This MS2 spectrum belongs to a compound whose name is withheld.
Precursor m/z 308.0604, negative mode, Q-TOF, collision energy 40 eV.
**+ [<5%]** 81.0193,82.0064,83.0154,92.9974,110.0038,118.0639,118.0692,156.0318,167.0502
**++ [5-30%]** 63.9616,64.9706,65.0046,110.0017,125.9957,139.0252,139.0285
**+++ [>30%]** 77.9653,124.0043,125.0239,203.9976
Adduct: [M-H]-
Formula: C14H15NO5S
Smiles: COC(=O)c1ccc(S(=O)(=O)NCc2ccccc2C)o1
Name: methyl 5-{[(2-methylphenyl)methyl]sulfamoyl}furan-2-carboxylate
